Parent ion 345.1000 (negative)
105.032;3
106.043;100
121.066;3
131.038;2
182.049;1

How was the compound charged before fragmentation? [M-H]-
Which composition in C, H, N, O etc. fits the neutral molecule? C18H19ClN2O3
Fragmentation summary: 121.066 C8H9O-
Record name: 2-(3-chlorophenyl)-2-[2-(3-methoxyphenyl)acetamido]propanamide
In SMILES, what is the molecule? CC(NC(=O)Cc1cccc(OC)c1)(C(N)=O)c1cccc(Cl)c1
Instrument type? Bruker timsTOF Pro 2
CE: 60 eV
CCS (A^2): 189.3
